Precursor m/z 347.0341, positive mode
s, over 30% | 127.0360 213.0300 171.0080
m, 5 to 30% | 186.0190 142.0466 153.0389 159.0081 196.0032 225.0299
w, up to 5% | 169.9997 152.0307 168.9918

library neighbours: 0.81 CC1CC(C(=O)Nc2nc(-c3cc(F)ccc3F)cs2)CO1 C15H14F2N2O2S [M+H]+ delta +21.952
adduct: [M+H]+
formula: C13H12F2N2O3S2
groups: amide; sulfone; benzene ring; thiazole; aryl fluoride
smiles: CS(=O)(=O)CCC(=O)Nc1nc(-c2ccc(F)c(F)c2)cs1
name: N-[4-(3,4-difluorophenyl)-1,3-thiazol-2-yl]-3-methanesulfonylpropanamide
instrument: Bruker timsTOF Pro 2
collision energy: 60 eV
ccs: 173.3
